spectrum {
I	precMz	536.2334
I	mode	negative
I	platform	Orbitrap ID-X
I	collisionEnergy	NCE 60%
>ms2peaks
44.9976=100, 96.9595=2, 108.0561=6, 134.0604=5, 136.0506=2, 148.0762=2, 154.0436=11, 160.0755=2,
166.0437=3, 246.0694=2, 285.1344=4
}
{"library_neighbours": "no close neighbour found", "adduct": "[M+HCOO]-", "formula": "C27H33N5O2S", "fragments": "166.0437 C7H8N3S-, 134.0604 C8H8NO-, 108.0561 C5H6N3-", "smiles": "COc1ccccc1N1CCN(c2cc(SCC(=O)NC(C)CCc3ccccc3)ncn2)CC1", "name": "2-({6-[4-(2-METHOXYPHENYL)PIPERAZIN-1-YL]PYRIMIDIN-4-YL}SULFANYL)-N-(4-PHENYLBUTAN-2-YL)ACETAMIDE"}
